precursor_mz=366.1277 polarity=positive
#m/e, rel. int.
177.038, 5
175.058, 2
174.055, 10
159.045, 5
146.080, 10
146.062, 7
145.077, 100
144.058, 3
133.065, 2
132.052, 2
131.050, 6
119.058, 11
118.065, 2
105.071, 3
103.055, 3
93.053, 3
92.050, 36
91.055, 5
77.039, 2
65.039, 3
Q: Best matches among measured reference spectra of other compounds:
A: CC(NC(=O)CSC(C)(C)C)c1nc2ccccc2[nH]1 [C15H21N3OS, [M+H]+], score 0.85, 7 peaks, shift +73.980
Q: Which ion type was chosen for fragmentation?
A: [M+H]+
Q: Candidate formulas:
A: C28H15N (-0.1 ppm), C20H19N3O2S (+1.7 ppm), C12H20F5N3O2S (+2.1 ppm); 104 CHNOPSFCl formulas within 10 ppm
Q: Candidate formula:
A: C20H19N3O2S
Q: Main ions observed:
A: 174.055 C10H8NO2+; 146.062 C9H8NO+; 145.077 C9H9N2+
Q: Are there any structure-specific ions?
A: 77.039 = phenyl
Q: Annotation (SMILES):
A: c1ccc2oc(C(=O)NC(C)c3nc4ccccc4[nH]3)c(CSC)c2c1
Q: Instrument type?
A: Bruker timsTOF Pro 2
Q: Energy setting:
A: 60 eV
Q: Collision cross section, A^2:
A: 191.1
